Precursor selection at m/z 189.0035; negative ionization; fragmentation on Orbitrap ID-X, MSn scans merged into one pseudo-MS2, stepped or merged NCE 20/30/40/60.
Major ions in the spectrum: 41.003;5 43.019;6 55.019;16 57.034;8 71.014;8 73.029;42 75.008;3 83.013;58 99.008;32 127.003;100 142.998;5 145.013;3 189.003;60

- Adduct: [M-H]-
- Suggest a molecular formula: C6H6O7
- Annotated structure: O=C1CC(O)(C(=O)O)C(C(=O)O)O1
- What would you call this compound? Garcinia lactone
